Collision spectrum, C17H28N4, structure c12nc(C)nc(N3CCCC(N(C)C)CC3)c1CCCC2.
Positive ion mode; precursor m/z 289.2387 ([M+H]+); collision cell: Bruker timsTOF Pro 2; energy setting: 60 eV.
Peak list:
98.0970,"1.00" [C6H12N+] 176.1188,"0.48" [C10H14N3+] 149.1076,"0.32" [C9H13N2+] 79.0549,"0.32" [C6H7+] 188.1187,"0.26" [C11H14N3+] 162.1024,"0.26" [C9H12N3+] 190.1347,"0.26" [C11H16N3+] 163.1236,"0.23"
147.0922,"0.22" [C9H11N2+] 202.1339,"0.21" [C12H16N3+] 68.0502,"0.19" [C4H6N+] 83.0737,"0.17" [C5H9N+]
